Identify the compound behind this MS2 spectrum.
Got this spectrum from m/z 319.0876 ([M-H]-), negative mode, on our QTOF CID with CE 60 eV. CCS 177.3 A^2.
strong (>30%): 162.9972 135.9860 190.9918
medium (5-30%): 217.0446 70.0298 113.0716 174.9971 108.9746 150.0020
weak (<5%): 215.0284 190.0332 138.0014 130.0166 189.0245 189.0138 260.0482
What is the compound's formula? C14H16N4O3S. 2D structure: COc1ccc2nc(NC(=O)N3CCC(C(N)=O)C3)sc2c1.
